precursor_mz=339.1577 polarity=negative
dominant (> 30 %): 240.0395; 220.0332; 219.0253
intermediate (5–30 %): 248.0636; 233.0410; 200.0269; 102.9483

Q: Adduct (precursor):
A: [M-H]-
Q: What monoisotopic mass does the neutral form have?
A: 340.1650
Q: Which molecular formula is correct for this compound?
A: C19H23F3O2
Q: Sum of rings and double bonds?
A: 7
Q: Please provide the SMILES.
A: C(F)(F)(F)C1=CC(=CCCCCCCCC)c2cc(O)c(O)cc21
Q: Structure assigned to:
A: (E/Z)-E64FC26
Q: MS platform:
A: Orbitrap ID-X
Q: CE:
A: 60% (normalized)
